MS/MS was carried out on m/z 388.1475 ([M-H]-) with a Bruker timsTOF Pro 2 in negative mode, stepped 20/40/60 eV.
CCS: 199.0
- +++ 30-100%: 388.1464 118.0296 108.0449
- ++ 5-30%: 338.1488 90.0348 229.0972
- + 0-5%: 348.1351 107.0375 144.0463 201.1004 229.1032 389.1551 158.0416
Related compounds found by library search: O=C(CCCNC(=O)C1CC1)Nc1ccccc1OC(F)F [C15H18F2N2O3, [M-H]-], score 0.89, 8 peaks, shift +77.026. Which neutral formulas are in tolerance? C20H21F2N3O3 (-0.8 ppm), C16H33Cl2NO3S (-2.7 ppm), C19H26ClF2NO3 (-5.5 ppm), C16H25FN3O5P (+8.2 ppm); 103 CHNOPSFCl formulas within 10 ppm. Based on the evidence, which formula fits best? C20H21F2N3O3. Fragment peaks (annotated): 118.0296 C7H4NO-, 108.0449 C6H6NO-, 90.0348 C6H4N-. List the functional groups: amide, lactam, aniline nitrogen, benzene ring. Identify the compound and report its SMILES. CC(Nc1cccc(N2CCCC2=O)c1)C(=O)Nc1ccccc1OC(F)F.
